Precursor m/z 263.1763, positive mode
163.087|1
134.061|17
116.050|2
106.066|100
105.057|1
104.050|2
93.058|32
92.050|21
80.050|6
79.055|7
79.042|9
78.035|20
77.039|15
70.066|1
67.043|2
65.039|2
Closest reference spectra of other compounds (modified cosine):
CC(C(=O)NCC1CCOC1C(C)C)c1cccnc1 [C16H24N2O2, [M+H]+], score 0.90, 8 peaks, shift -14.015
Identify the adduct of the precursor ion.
[M+H]+
What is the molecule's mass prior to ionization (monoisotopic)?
262.1681
What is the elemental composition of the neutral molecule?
C15H22N2O2
Annotated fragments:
134.061 C8H8NO+; 106.066 C7H8N+; 93.058 C6H7N+; 92.050 C6H6N+; 79.055 C6H7+; 79.042 C5H5N+; 78.035 C5H4N+; 77.039 C6H5+
Identify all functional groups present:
amide; pyridine; morpholine
SMILES:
CCC1(C)CN(C(=O)CCc2cccnc2)CCO1
Instrument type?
Bruker timsTOF Pro 2
Energy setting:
60 eV
CCS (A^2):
168.2
